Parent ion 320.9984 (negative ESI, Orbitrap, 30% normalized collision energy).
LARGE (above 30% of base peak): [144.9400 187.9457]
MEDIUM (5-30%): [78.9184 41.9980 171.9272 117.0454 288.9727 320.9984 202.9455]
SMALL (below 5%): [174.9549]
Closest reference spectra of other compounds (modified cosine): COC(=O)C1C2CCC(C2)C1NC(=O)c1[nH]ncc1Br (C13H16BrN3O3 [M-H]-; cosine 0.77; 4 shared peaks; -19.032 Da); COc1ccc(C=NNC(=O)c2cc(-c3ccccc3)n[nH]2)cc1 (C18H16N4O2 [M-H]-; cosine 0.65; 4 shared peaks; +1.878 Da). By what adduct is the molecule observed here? [M-H]-. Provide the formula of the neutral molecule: C12H11BrN4O2. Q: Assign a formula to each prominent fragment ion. 187.9457 C4H3BrN3O-; 144.9400 C3H2BrN2-; 78.9184 Br-. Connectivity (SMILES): c1(Br)cn[nH]c1C(=O)NN=Cc1ccccc1OC.
